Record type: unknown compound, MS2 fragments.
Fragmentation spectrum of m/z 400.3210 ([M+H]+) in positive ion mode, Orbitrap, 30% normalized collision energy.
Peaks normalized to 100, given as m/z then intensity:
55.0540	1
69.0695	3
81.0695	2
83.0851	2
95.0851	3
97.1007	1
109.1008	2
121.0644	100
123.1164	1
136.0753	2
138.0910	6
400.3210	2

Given [M+H]+, one obtains M = 400.3210 - 1.0073 = 399.3137 Da.
7 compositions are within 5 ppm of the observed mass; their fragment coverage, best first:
C26H41NO2 0.0 ppm, 100%
C19H38FN7O +3.8 ppm, 100%
C23H42FNO3 -2.9 ppm, 17%
C19H41N7S -1.7 ppm, 12%
Candidate C26H41NO2 preferred (0.0 ppm, RDBE 7); candidates such as C19H38FN7O achieve the same coverage only with more heteroatom kinds.
Working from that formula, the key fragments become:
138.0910 C8H12NO+, loss of C18H30O
121.0644 C8H9O+, loss of C18H33NO
The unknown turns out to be (9Z,12Z)-N-(3-Methoxybenzyl)Octadeca-9,12-Dienamide; its formula is C26H41NO2 and its SMILES is CCCCCC=CCC=CCCCCCCCC(=O)NCc1cccc(OC)c1.
Assign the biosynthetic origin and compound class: Fatty acids / Fatty amides / N-acyl amines
